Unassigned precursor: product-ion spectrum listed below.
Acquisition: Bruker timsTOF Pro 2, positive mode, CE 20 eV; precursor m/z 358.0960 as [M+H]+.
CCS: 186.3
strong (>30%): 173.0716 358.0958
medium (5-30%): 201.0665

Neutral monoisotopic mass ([M+H]+): 358.0960 - 1.0073 = 357.0887 Da
Taking C18H16ClN3O3 from the 102 candidates at 10 ppm (+2.0 ppm error, RDBE 12).
Assigned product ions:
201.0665 C11H9N2O2+, loss of C7H8ClNO
173.0716 C10H9N2O+, loss of C8H8ClNO2
These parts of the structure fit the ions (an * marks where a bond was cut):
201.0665 *C(=O)Cc1nn(C)c(=O)c2ccccc12
173.0716 *Cc1nn(C)c(=O)c2ccccc12
What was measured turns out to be c1ccc2c(=O)n(C)nc(CC(=O)Nc3ccc(Cl)c(OC)c3)c2c1, i.e. C18H16ClN3O3.
